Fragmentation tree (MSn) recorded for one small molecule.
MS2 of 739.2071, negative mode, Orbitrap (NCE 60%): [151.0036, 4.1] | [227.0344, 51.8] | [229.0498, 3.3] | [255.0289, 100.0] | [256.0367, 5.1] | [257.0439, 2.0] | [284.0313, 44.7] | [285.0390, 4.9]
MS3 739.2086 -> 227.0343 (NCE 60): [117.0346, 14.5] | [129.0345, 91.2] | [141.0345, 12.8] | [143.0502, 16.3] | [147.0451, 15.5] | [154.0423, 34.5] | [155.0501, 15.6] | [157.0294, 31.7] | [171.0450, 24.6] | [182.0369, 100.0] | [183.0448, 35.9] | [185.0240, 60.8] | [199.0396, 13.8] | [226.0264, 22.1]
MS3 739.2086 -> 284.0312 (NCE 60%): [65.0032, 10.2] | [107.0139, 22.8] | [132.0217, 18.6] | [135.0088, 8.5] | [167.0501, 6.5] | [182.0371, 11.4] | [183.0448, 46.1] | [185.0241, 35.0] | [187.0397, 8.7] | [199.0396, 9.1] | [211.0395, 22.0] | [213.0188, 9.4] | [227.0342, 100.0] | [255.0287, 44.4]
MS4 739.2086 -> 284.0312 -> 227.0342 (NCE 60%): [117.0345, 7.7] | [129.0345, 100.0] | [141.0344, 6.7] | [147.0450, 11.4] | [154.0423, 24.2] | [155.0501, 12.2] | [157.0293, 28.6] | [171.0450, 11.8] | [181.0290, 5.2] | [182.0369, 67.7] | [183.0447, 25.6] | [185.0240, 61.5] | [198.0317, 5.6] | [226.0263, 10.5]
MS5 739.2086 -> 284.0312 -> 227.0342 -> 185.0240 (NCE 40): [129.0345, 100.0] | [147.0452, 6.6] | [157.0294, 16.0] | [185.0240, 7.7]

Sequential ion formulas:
C33H39O19- -(C18H31O13)-> C15H8O6-
Adduct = [M-H]-
Formula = C33H40O19
Class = Flavonoid glycosides
Smiles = CC1OC(OCC2OC(Oc3c(-c4ccc(O)cc4)oc4cc(O)cc(O)c4c3=O)C(OC3OC(C)C(O)C(O)C3O)C(O)C2O)C(O)C(O)C1O
Name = Clitorin
